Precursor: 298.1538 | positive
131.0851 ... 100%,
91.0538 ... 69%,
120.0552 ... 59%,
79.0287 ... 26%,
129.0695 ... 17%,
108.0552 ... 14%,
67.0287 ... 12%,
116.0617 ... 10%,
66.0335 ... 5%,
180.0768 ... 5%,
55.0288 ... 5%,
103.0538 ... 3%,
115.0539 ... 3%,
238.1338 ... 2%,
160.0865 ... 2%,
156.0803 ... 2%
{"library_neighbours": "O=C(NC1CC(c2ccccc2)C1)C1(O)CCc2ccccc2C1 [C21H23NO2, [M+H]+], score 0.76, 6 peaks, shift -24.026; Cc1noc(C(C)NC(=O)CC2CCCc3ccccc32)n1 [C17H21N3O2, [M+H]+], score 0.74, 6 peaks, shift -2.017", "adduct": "[M+H]+", "formula": "C17H19N3O2", "precursor_ion": "C17H20N3O2+", "fragments": "131.0851 C10H11+, 120.0552 C6H6N3+, 91.0538 C7H7+", "diagnostic_ions": "91.0538 = benzyl/tropylium", "smiles": "COC(=O)c1cc(C)nc(N2CCC(c3ccccc3)C2)n1", "instrument": "Orbitrap ID-X", "collision_energy": "60% (normalized)"}
